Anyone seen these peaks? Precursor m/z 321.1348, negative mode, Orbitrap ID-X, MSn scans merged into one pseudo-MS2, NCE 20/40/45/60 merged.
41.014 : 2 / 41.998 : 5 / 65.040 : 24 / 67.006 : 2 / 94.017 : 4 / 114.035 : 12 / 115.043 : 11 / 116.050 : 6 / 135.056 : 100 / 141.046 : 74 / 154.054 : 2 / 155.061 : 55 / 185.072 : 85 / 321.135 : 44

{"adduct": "[M-H]-", "formula": "C18H18N4O2", "fragments": "185.072 C11H9N2O-, 141.046 C9H5N2-, 135.056 C7H7N2O-", "diagnostic_ions": "41.998 = cyanate", "groups": "amide; benzene ring; indole; pyrimidine", "smiles": "N(CCn1cnc(C2CC2)cc1=O)C(=O)c1ccc2cc[nH]c2c1"}
